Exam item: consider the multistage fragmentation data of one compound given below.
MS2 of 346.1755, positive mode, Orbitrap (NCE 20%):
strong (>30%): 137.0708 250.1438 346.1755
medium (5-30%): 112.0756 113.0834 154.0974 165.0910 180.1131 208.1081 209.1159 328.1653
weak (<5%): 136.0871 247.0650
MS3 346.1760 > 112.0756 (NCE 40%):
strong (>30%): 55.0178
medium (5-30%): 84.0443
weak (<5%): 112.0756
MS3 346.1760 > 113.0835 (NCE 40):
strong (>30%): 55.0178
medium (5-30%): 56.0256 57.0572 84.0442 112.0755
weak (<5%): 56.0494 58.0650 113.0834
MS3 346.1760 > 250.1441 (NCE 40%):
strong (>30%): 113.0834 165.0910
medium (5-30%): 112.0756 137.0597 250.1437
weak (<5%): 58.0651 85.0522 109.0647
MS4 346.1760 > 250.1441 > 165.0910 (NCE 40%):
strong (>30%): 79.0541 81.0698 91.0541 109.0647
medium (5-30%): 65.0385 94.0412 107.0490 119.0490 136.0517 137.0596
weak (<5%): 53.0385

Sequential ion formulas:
C18H24N3O4+ -(C12H14N2O3)-> C6H10NO+
C18H24N3O4+ -(C12H13N2O3)-> C6H11NO+
C18H24N3O4+ -(C4H4N2O)-> C14H20NO3+ -(C4H7NO)-> C10H13O2+
1. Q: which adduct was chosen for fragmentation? [M+H]+
2. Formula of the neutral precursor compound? C18H23N3O4
3. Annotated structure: CCOc1ccc(OC(C)C(=O)NCCCn2ncccc2=O)cc1
